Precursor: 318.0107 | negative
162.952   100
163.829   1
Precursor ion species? [M-H]-. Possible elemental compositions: C13H12Cl2FNO3 (+0.5 ppm), C9H13ClF3N3S2 (-3.7 ppm), C17H6ClN3O2 (+9.8 ppm); 80 CHNOPSFCl formulas within 10 ppm. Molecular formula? C13H12Cl2FNO3. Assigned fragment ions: 162.952 C6H2Cl2F-. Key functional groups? carboxylic acid; amide; benzene ring; pyrrolidine; aryl fluoride; aryl chloride. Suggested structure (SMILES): CC1(C(=O)O)CCN(C(=O)c2cc(F)c(Cl)cc2Cl)C1. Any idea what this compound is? 1-(2,4-dichloro-5-fluorobenzoyl)-3-methylpyrrolidine-3-carboxylic acid. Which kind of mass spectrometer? Bruker timsTOF Pro 2. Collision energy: 40 eV. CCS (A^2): 168.9.
